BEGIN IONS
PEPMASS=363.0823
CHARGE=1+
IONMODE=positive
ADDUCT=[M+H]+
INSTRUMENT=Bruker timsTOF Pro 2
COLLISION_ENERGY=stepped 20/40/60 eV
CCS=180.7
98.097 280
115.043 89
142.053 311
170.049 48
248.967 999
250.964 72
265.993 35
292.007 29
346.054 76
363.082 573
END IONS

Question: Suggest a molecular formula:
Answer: C16H19BrN4O
Question: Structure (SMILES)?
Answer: CC1CC(N)CCN1C(=O)c1ccn(-c2cccc(Br)c2)n1
